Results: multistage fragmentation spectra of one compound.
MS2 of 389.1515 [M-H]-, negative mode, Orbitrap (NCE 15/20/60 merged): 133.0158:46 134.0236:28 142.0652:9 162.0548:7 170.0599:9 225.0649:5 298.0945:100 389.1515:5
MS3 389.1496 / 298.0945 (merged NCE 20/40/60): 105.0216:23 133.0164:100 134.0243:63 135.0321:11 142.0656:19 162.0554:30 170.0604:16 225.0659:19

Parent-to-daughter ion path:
C23H21N2O4-, minus C7H7 gives C16H14N2O4-
FORMULA: C23H22N2O4
NAME: 2-{2-[4-(benzyloxy)-3-ethoxybenzylidene]hydrazino}benzoic acid
SMILES: c1(COc2ccc(C=NNc3ccccc3C(=O)O)cc2OCC)ccccc1
